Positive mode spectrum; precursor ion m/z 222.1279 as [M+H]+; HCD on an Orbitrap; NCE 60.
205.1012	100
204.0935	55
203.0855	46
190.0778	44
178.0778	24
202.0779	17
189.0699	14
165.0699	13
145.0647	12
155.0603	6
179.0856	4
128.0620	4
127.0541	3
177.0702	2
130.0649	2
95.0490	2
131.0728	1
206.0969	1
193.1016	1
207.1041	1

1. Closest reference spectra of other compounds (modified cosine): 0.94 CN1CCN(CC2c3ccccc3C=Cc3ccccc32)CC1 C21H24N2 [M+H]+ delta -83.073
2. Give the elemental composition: C16H15N
3. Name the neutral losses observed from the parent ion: H3N (ammonia) to 205.1012
4. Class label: Benzenoids > Dibenzocycloheptenes
5. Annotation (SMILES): C12(C)NC(Cc3ccccc31)c1ccccc12
